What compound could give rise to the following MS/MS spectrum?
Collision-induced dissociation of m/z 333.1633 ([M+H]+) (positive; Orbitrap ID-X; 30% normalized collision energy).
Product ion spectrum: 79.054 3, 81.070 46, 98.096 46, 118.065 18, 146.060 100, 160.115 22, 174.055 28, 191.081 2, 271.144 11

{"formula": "C18H24N2O2S", "smiles": "CCSC1CCCCN(C(=O)CN2C(=O)Cc3ccccc32)C1"}
